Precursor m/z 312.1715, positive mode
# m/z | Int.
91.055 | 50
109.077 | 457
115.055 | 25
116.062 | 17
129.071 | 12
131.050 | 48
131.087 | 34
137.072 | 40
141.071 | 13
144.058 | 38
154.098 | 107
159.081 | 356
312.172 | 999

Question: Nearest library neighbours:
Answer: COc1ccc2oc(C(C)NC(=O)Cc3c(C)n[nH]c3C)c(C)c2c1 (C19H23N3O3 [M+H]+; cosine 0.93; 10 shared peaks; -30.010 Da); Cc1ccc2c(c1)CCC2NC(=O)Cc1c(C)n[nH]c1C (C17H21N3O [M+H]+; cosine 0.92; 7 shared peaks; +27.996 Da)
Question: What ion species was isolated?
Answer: [M+H]+
Question: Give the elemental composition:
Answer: C18H21N3O2
Question: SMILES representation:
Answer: Cc1c(C(C)NC(=O)Cc2c(C)n[nH]c2C)oc2ccccc12
Question: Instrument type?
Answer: Bruker timsTOF Pro 2
Question: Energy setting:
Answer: 20/40/60 eV combined
Question: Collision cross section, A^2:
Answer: 173.9
